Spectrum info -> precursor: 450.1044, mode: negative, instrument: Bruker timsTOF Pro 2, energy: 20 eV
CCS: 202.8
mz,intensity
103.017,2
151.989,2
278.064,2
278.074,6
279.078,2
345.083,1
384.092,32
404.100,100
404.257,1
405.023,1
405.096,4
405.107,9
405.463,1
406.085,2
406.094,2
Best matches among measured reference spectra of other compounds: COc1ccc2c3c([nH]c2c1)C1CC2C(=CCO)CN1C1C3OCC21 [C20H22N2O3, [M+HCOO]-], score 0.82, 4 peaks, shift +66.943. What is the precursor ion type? [M+HCOO]-. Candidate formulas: C17H19ClF3N3O3 (-1.3 ppm), C20H23NO4S2 (-1.6 ppm), C18H20N3O6P (-6.8 ppm), C18H26Cl2NO3P (+8.5 ppm); 174 CHNOPSFCl formulas within 10 ppm. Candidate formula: C17H19ClF3N3O3. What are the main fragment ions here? 404.100 C17H18ClF3N3O3-; 384.092 C17H17ClF2N3O3-. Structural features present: amide; alcohol; benzene ring; piperidine; trifluoromethyl; aryl chloride. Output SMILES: O=C(NC(CO)CC(F)(F)F)C1CCN(c2noc3ccc(Cl)cc23)CC1.
